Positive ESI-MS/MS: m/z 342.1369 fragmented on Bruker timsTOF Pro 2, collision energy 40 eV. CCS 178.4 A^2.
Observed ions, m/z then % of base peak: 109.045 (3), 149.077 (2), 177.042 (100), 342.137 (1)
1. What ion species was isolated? [M+H]+
2. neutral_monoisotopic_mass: 341.1288
3. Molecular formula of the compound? C17H16FN5O2
4. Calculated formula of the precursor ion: C17H17FN5O2+
5. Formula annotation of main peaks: 177.042 C7H5N4O2+, 109.045 C7H6F+
6. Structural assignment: Cn1nc(C(=O)N2CC(C)(c3ccccc3F)C2)c2nc[nH]c(=O)c21
7. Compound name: 3-[3-(2-fluorophenyl)-3-methylazetidine-1-carbonyl]-1-methyl-1H,6H,7H-pyrazolo[4,3-d]pyrimidin-7-one
